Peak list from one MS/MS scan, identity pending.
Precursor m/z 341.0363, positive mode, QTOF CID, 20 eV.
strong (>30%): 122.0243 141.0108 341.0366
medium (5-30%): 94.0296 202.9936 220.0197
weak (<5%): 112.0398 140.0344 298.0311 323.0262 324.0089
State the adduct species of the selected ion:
[M+H]+
What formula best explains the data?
C14H13ClN2O4S
Structure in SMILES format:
CS(=O)(=O)c1ccc(CNC(=O)c2ncccc2O)cc1Cl
Library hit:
N-[(3-chloro-4-methanesulfonylphenyl)methyl]-3-hydroxypyridine-2-carboxamide
